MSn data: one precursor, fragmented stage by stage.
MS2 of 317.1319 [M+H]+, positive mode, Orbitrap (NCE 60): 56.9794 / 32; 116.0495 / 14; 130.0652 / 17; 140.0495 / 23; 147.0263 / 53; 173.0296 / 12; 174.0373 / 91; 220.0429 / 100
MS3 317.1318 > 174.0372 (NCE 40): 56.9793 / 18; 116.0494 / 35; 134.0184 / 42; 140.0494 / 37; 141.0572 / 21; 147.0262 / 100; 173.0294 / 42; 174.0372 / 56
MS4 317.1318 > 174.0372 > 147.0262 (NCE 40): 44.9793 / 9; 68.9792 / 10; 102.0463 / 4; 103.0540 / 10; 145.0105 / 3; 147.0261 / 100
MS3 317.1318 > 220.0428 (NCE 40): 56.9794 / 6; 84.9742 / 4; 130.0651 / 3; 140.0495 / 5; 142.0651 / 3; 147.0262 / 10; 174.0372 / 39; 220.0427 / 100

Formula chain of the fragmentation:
C17H21N2O2S+ -(C7H13NO2)-> C10H8NS+ -(CHN)-> C9H7S+
FORMULA: C17H20N2O2S
SMILES: Cc1ccccc1-c1nc(C(=O)N2CCOCC(C)C2)cs1
